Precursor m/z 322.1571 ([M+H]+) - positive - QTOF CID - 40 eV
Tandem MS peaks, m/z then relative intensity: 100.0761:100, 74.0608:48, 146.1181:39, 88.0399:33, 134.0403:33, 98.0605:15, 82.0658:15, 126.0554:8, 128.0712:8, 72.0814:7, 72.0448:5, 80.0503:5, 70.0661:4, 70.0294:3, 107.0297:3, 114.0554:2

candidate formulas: C9H20FN9OS (+0.8 ppm), C16H20FN3O3 (+3.0 ppm), C12H19N9S (+4.4 ppm), C19H19N3O2 (+6.5 ppm), C14H20ClN7 (+9.2 ppm); 35 CHNOPSFCl formulas within 10 ppm
formula: C16H20FN3O3
smiles: CCOCC1CN(C(=O)NCc2ccc(C#N)c(F)c2)CCO1
